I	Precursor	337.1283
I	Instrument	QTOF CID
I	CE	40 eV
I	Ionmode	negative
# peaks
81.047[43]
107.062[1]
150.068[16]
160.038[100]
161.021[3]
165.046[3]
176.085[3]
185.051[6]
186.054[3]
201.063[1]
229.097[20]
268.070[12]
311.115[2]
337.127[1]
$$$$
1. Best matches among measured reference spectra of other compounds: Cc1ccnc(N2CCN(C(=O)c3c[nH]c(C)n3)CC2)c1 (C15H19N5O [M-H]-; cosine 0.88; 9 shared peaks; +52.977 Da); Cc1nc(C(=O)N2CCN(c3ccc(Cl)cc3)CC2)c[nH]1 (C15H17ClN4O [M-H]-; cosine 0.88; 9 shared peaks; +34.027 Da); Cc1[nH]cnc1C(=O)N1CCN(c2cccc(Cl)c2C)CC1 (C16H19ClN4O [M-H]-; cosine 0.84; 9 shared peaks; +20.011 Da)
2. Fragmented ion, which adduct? [M-H]-
3. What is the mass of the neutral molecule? 338.1354
4. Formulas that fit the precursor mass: C16H17F3N4O (+0.4 ppm), C11H15FN10O2 (-2.3 ppm), C13H23F5O2S (+5.0 ppm); 59 CHNOPSFCl formulas within 10 ppm
5. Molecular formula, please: C16H17F3N4O
6. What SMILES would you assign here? c1ccc(N2CCN(C(=O)c3cnc(C)[nH]3)CC2)cc1C(F)(F)F
